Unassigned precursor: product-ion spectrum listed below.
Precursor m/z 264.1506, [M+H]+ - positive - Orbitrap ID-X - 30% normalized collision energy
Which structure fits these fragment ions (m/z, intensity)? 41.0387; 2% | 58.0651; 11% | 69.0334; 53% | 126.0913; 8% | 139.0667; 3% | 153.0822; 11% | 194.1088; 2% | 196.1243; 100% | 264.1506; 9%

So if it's [M+H]+, the molecule itself is 264.1506 - 1.0073 = 263.1433 Da.
Note: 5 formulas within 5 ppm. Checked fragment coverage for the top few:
C14H18FN3O -0.3 ppm, 100%
C17H17N3 +4.1 ppm, 60%
C11H19F2N3O2 -4.6 ppm, 39%
Peak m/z 69.0334 is consistent with C4H5O+, a subformula of C14H18FN3O but not of C17H17N3.
The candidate C14H18FN3O wins on explained fragment intensity; error -0.3 ppm, RDBE 7.
Given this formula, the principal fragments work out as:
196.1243 C10H15FN3+, loss of C4H4O
153.0822 C8H10FN2+, loss of C6H9NO
139.0667 C7H8FN2+, loss of C7H11NO
126.0913 C7H12NO+, loss of C7H7FN2
69.0334 C4H5O+, loss of C10H14FN3
58.0651 C3H8N+, loss of C11H11FN2O
Each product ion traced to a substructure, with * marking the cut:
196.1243 *N1CCCN(c2cccc(F)n2)CC1
69.0334 *C(=O)C1CC1
Conclusion: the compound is O=C(C1CC1)N1CCCN(c2cccc(F)n2)CC1, formula C14H18FN3O.
